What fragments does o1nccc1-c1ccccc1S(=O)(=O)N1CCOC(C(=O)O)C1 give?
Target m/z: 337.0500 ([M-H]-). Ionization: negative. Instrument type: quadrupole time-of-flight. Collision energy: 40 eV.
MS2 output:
249.0340 : 34; 223.0194 : 100; 181.9905 : 56; 159.0574 : 40; 144.0427 : 32; 128.0709 : 18; 115.0415 : 34.
Ion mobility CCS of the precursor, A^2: 233.3
